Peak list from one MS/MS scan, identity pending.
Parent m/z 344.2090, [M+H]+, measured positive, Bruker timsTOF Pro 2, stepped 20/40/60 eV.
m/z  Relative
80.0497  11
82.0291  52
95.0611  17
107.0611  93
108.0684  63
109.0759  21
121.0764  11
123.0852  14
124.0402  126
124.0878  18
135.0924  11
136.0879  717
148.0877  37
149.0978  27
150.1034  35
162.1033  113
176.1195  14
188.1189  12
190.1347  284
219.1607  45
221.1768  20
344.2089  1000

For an [M+H]+ ion, the uncharged species has mass 344.2090 - 1.0073 = 343.2017 Da.
28 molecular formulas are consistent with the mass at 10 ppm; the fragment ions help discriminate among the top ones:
C15H26FN5O3 -0.7 ppm, 99%
C16H30N3O3P -2.2 ppm, 99%
C18H25N5O2 +2.6 ppm, 99%
Rather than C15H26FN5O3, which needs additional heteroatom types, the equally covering C18H25N5O2 is selected (+2.6 ppm, RDBE 9).
Fragments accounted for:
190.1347 C11H16N3+, loss of C7H10N2O2
162.1033 C9H12N3+, loss of C9H14N2O2
136.0879 C7H10N3+, loss of C11H16N2O2
124.0402 C6H6NO2+, loss of C12H20N4
107.0611 C6H7N2+, loss of C12H19N3O2
Annotated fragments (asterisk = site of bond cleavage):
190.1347 *C1CCN(c2cc(C)nc(C)n2)CC1
124.0402 *C(=O)c1c(C)noc1C
107.0611 *c1cc(C)nc(C)n1
Everything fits Cc1cc(N2CCC(N(C)C(=O)c3c(C)noc3C)CC2)nc(C)n1, a C18H25N5O2 molecule.
